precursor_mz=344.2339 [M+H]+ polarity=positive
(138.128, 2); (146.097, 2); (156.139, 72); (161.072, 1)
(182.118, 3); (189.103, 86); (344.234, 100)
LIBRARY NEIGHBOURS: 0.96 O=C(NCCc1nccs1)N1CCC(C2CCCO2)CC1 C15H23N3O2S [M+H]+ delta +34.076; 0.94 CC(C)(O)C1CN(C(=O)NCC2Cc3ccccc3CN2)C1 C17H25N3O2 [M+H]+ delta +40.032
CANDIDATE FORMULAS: C20H29N3O2 (+1.9 ppm), C15H29F4N3O (+5.7 ppm), C16H25N9 (+9.7 ppm); 21 CHNOPSFCl formulas within 10 ppm
FORMULA: C20H29N3O2
FRAGMENTS: 189.103 C11H13N2O+, 156.139 C9H18NO+
RDBE: 8
GROUPS: aniline nitrogen, urea, benzene ring, piperidine, pyrrolidine
SMILES: O=C(NC1CCN(c2ccccc2)C1)N1CCC(C2CCCO2)CC1
INSTRUMENT: Bruker timsTOF Pro 2
COLLISION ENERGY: 20 eV
CCS: 191.0
